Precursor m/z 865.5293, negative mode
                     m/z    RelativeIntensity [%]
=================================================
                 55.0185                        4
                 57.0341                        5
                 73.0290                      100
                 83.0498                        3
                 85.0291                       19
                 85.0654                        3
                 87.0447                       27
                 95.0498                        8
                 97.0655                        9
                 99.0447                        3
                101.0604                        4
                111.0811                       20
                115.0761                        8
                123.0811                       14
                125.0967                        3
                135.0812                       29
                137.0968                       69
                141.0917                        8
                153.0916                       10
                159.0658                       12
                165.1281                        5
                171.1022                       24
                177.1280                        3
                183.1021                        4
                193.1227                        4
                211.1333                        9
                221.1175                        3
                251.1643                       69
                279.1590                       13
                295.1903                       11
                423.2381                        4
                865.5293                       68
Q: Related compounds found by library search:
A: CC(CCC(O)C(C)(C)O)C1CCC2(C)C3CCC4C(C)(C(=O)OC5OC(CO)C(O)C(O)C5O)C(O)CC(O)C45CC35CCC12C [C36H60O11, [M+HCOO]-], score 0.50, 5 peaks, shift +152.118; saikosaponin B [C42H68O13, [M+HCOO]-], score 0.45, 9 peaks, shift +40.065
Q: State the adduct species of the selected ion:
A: [M-H]-
Q: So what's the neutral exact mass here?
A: 866.5392
Q: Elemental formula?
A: C47H78O14
Q: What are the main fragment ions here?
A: 251.1643 C15H23O3-, 137.0968 C9H13O-, 73.0290 C3H5O2-
Q: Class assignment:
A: Lipids and lipid-like molecules > Fatty Acyls > Fatty acids and conjugates
Q: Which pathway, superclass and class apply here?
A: Polyketides > Polyethers
Q: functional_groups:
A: carboxylic acid, ketone, alcohol, methoxy
Q: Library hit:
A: Dianemycin
Q: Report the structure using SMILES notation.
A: COC1CCC(OC2CC(C3(C)CCC4(CC(O)C(C)C(C(C)C=C(C)C(=O)C(C)CC(C)C(=O)O)O4)O3)OC3(OC(C4OC(O)(CO)C(C)CC4C)CC3C)C2C)OC1C
Q: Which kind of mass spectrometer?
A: Orbitrap ID-X
Q: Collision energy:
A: merged NCE 20/45/60
